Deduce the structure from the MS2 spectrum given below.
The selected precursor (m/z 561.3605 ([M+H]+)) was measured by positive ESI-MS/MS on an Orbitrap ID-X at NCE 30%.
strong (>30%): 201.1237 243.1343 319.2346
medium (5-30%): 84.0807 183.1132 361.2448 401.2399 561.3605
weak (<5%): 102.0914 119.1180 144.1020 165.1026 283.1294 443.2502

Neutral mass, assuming [M+H]+: 561.3605 - 1.0073 = 560.3532 Da.
Filtering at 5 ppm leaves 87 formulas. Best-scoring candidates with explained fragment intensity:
C25H48N6O8 -0.2 ppm, 100%
C24H54FN4O5PS -0.8 ppm, 96%
C27H53N4O4PS +1.3 ppm, 99%
Formula C25H48N6O8 matches the most product ion signal (-0.2 ppm, 5 rings plus double bonds).
Fragment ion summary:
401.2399 C18H33N4O6+, loss of C7H16N2O2
361.2448 C16H33N4O5+, loss of C9H16N2O3
319.2346 C14H31N4O4+, loss of C11H18N2O4
243.1343 C11H19N2O4+, loss of C14H30N4O4
201.1237 C9H17N2O3+, loss of C16H32N4O5
183.1132 C9H15N2O2+, loss of C16H34N4O6
84.0807 C5H10N+, loss of C20H39N5O8
Fragment-to-structure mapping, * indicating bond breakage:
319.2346 *N(O)CCCCCNC(=O)CCC(=O)N(O)CCCCCN
243.1343 *C(=O)CCC(=O)NCCCCCN(O)C(C)=O
84.0807 *CCCCCN
To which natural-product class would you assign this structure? Fatty acids / Fatty amides / N-acyl amines
Known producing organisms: Streptomyces coelicolor, Streptomyces albidoflavus, among others
So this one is deferoxamine, C25H48N6O8, with SMILES CC(=O)N(O)CCCCCNC(=O)CCC(=O)N(O)CCCCCNC(=O)CCC(=O)N(O)CCCCCN.
